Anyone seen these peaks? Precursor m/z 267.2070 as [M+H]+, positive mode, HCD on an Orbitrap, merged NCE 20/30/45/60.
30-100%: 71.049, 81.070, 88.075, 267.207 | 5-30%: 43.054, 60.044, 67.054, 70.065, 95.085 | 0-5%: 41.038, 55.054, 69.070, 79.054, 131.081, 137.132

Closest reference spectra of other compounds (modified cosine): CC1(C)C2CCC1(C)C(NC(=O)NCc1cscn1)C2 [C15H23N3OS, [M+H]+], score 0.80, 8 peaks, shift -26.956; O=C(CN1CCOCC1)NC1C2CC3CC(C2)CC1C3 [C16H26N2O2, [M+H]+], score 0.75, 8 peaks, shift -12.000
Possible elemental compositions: C15H26N2O2 (+1.1 ppm), C8H26N8S (-1.5 ppm), C12H27FN2O3 (-3.2 ppm), C10H27ClN6 (+4.3 ppm)
What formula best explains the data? C15H26N2O2
Can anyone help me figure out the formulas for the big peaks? 95.085 C7H11+; 88.075 C4H10NO+; 81.070 C6H9+; 71.049 C4H7O+; 70.065 C4H8N+; 67.054 C5H7+; 60.044 C2H6NO+; 43.054 C3H7+
Degrees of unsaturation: 4
What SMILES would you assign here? O=C(NC1CCOC1)NC1CCC2CCCCC2C1
